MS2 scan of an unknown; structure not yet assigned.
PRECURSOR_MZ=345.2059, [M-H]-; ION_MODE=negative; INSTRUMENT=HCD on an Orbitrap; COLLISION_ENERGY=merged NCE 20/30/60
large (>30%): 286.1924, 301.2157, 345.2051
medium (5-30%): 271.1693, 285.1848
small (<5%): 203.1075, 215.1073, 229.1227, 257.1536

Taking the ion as [M-H]-, the neutral mass is 345.2059 + 1.0073 = 346.2132 Da.
We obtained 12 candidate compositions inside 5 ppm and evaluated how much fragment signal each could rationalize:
C15H31N4O3P -0.6 ppm, 96%
C14H27FN6O3 +0.9 ppm, 98%
C11H28F2N6O4 -2.4 ppm, 97%
C21H30O4 -3.6 ppm, 100%
Chosen: C21H30O4. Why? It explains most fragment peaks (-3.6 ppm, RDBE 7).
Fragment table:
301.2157 C20H29O2-, loss of carbon dioxide (CO2)
286.1924 C19H26O2-, loss of C2H3O2
285.1848 C19H25O2-, loss of C2H4O2
271.1693 C18H23O2-, loss of C3H6O2
215.1073 C14H15O2-, loss of C7H14O2
Conclusion: Methyl Carnosate, C21H30O4, COC(=O)C12CCCC(C)(C)C1CCc1cc(C(C)C)c(O)c(O)c12.
Class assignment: Lipids and lipid-like molecules > Prenol lipids > Diterpenoids
Natural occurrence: Salvia officinalis, Salvia rosmarinus, Salvia lanigera
